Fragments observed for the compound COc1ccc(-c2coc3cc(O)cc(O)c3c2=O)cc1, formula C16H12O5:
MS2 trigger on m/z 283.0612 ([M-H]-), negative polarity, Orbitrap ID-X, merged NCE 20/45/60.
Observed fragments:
TALL [30-100%]: 268.0368 [C15H8O5-] 283.0601 [C16H11O5-] | MEDIUM [5-30%]: 132.0213 [C8H4O2-] 211.0393 223.0392 [C14H7O3-] 239.0341 [C14H7O4-] 267.0288 [C15H7O5-] | SHORT [0-5%]: 167.0497 195.0444 212.0471 224.0473 [C14H8O3-] 226.0263 240.0420 [C14H8O4-]
